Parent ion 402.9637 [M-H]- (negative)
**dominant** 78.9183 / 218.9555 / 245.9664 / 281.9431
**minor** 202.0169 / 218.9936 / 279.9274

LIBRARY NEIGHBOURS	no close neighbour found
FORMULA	C13H14BrClN4O2S
SMILES	CCCNS(=O)(=O)Nc1ncnc(Cl)c1-c1ccc(Br)cc1
INSTRUMENT	Orbitrap ID-X
COLLISION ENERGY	NCE 60
